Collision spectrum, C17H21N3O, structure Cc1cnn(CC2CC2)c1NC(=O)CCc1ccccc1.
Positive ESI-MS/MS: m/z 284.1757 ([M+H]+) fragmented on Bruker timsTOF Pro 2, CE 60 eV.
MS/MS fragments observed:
tall: 81.045, 91.054, 98.072, 105.070
medium: 77.039, 79.054, 96.056, 103.055, 110.072, 115.054
short: 83.048, 83.061, 93.045, 97.064, 117.069, 128.063
